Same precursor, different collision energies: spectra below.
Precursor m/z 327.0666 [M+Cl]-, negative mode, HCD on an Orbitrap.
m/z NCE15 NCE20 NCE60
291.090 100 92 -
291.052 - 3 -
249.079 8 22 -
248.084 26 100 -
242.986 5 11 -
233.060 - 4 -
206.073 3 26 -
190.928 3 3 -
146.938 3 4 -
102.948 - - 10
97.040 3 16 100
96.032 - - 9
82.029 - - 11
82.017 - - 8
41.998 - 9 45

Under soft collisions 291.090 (C13H12FN4O3-) leads; under hard collisions 97.040 (C4H5N2O-) leads.
Based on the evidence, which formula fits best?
C13H13FN4O3
Record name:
2-fluoro-5-({[(5-methyl-1,2-oxazol-3-yl)carbamoyl]methyl}amino)benzamide
SMILES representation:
Cc1cc(NC(=O)CNc2ccc(F)c(C(N)=O)c2)no1
